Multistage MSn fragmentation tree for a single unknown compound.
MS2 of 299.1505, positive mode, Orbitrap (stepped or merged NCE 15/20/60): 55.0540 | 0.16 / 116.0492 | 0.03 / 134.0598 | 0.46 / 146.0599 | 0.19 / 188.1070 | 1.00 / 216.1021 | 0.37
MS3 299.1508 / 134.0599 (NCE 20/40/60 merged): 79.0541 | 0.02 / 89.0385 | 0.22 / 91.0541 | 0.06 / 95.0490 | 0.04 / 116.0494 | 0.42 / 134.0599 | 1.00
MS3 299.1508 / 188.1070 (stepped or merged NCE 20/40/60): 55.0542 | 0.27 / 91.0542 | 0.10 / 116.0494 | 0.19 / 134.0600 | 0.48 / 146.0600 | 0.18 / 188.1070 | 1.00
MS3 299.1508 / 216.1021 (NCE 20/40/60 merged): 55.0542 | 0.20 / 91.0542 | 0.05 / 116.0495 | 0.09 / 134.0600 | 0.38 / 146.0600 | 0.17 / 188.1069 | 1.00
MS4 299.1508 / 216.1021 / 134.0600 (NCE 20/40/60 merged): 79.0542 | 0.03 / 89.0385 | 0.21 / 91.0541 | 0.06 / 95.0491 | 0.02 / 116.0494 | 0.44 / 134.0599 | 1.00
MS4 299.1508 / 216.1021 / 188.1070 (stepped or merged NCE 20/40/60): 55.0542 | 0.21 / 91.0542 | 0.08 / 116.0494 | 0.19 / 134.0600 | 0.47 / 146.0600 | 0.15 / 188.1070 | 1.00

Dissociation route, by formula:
C16H19N4O2+, minus C8H11N3O gives C8H8NO+
C16H19N4O2+, minus C4H5N3O gives C12H14NO+
C16H19N4O2+, minus C3H5N3 gives C13H14NO2+, minus C5H6O gives C8H8NO+
C16H19N4O2+, minus C3H5N3 gives C13H14NO2+, minus CO gives C12H14NO+
1. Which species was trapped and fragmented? [M+H]+
2. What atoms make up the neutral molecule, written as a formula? C16H18N4O2
3. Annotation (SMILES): CC(C)C(C(=O)Nc1cn[nH]c1)N1Cc2ccccc2C1=O
